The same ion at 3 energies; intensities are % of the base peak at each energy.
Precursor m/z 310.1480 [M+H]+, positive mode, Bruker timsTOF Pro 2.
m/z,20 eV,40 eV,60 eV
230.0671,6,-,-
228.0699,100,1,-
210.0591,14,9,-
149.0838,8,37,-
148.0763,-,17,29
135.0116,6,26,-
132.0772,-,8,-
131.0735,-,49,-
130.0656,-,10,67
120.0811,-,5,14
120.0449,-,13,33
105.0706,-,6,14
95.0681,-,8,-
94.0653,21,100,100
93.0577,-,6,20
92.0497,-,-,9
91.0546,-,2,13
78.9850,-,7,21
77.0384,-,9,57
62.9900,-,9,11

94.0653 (C6H8N+) becomes the base peak at high energy, while 228.0699 (C10H14NO3S+) holds that role at low energy.
1. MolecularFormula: C16H23NO3S
2. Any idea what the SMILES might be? CC(C(=O)N(c1ccccc1)C1CCCCC1)S(C)(=O)=O
